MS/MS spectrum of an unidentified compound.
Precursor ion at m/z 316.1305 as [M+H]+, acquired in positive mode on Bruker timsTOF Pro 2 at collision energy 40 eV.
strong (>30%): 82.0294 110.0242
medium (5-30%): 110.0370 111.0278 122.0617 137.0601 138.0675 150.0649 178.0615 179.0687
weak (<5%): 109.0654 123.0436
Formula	C16H17N3O4
Smiles	CCOc1ccc(OC(C)c2nnc(-c3ocnc3C)o2)cc1
Name	2-[1-(4-ethoxyphenoxy)ethyl]-5-(4-methyl-1,3-oxazol-5-yl)-1,3,4-oxadiazole
